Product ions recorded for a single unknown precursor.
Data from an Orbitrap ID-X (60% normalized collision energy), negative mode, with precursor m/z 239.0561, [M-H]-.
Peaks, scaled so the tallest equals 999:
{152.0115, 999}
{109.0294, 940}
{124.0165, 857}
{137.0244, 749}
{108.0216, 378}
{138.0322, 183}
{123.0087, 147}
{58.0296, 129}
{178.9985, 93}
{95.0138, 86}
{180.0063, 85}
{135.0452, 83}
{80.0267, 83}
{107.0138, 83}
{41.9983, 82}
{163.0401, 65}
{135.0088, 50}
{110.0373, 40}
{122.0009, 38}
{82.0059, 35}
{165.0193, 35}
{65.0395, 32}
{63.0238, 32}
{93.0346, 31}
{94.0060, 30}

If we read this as [M-H]-, the neutral should be 239.0561 + 1.0073 = 240.0634 Da.
Candidates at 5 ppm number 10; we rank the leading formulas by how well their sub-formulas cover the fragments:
C11H12O6 0.0 ppm, 96%
C9H14F2O3S +0.9 ppm, 73%
C7H8F4N4O -0.2 ppm, 9%
C6H13ClN4O4 +3.5 ppm, 7%
C8H13FO7 -4.8 ppm, 4%
C11H12O6 accounts for the largest share of fragment intensity and is selected (0.0 ppm, RDBE 6).
Going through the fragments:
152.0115 C7H4O4-, loss of C4H7O2
138.0322 C7H6O3-, loss of C4H5O3
137.0244 C7H5O3-, loss of C4H6O3
124.0165 C6H4O3-, loss of C5H7O3
123.0087 C6H3O3-, loss of C5H8O3
109.0294 C6H5O2-, loss of C5H6O4
108.0216 C6H4O2-, loss of C5H7O4
Substructures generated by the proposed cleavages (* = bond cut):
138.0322 *c1cc(O)c(OC)c(O)c1*
137.0244 *c1cc(O)c(OC)c(O)c1*
Match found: C11H12O6 / COc1c(O)cc2c(c1O)C(C(C)O)OC2=O
